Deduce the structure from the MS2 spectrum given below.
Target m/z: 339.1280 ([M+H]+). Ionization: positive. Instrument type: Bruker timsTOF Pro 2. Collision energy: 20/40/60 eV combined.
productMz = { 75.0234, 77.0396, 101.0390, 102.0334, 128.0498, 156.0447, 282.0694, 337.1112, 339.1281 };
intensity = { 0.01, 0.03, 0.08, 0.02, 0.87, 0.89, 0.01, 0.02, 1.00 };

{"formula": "C18H18N4OS", "smiles": "O=C(Nc1nc(C2CCNCC2)cs1)c1ccc2cccnc2c1", "name": "N-[4-(piperidin-4-yl)-1,3-thiazol-2-yl]quinoline-7-carboxamide"}
